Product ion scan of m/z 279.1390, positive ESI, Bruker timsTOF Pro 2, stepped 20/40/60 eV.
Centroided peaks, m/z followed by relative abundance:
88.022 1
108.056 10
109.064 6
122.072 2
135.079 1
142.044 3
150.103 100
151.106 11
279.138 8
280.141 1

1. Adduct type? [M+H]+
2. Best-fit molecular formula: C12H18N6S
3. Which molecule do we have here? 3-ethyl-N-(2-{5H,6H,7H,8H-[1,2,4]triazolo[4,3-a]pyridin-3-yl}ethyl)-1,2,4-thiadiazol-5-amine
4. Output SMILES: CCc1nsc(NCCc2nnc3n2CCCC3)n1
